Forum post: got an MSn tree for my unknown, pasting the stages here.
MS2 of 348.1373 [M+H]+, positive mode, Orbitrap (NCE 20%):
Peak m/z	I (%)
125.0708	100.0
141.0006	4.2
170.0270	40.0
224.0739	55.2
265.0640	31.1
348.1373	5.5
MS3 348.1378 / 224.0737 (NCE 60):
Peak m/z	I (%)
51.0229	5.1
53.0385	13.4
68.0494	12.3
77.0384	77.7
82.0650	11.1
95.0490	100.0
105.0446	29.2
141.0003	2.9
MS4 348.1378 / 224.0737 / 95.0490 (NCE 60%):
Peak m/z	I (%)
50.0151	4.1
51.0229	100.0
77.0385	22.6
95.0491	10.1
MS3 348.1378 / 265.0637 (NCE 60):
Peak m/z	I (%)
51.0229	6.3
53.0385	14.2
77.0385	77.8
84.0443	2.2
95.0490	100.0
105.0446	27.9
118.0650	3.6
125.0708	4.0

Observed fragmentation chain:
C17H22N3O3S+, minus C6H8N2O gives C11H14NO2S+
Predicted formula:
C17H21N3O3S
Translate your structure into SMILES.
Cc1cc(OC2CCN(S(=O)(=O)c3ccccc3)CC2)nc(C)n1
